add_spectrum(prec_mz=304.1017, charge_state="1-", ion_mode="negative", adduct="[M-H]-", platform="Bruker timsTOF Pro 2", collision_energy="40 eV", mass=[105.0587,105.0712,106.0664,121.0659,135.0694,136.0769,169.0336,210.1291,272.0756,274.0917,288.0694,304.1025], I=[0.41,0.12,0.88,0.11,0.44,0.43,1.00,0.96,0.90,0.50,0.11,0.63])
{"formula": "C16H19NO3S", "fragments": "272.0756 C15H14NO2S-; 169.0336 C8H9O2S-; 106.0664 C7H8N-", "smiles": "CCc1cccc(S(=O)(=O)Nc2cccc(CCO)c2)c1"}
